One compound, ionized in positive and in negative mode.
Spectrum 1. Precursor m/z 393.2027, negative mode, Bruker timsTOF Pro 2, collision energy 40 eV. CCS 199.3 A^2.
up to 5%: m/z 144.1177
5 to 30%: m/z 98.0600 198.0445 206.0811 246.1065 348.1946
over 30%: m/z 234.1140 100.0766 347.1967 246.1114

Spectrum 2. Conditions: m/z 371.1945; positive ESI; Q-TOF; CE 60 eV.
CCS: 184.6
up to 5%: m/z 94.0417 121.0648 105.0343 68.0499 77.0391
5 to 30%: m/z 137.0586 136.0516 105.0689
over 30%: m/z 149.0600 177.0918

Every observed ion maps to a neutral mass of 348.2045 from 393.2027 as [M+HCOO]-; 348.2053 from 371.1945 as [M+Na]+.
Formula	C19H28N2O4
Fragments	from the [M+HCOO]- precursor, 347.1967 C19H27N2O4-; 246.1114 C14H16NO3-; 234.1140 C13H16NO3-; 100.0766 C5H10NO-; 98.0600 C5H8NO-
Smiles	C(CC(=O)NC(C)(C)c1ccc2c(c1)OCCO2)NC(=O)C(C)(C)C
Name	N-(2-{[2-(2,3-dihydro-1,4-benzodioxin-6-yl)propan-2-yl]carbamoyl}ethyl)-2,2-dimethylpropanamide
